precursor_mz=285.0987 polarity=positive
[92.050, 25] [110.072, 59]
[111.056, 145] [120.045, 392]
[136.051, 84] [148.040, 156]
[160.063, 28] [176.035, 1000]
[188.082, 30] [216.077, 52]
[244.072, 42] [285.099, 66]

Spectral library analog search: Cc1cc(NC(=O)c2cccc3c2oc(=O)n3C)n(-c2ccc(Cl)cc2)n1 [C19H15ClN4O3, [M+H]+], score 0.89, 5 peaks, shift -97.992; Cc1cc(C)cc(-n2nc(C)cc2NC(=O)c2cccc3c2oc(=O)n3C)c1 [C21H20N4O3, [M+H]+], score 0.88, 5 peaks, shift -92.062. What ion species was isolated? [M+H]+. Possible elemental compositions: C14H12N4O3 (+1.7 ppm), C13H16O7 (+6.4 ppm), C11H18F2O4S (+7.2 ppm); 31 CHNOPSFCl formulas within 10 ppm. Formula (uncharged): C14H12N4O3. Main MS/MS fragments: 176.035 C9H6NO3+; 148.040 C8H6NO2+; 120.045 C7H6NO+. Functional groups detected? amide, benzene ring, pyrimidine. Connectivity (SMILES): Cc1ncc(NC(=O)c2cccc3c2oc(=O)n3C)cn1. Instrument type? Bruker timsTOF Pro 2. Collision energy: 40 eV. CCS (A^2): 167.7.
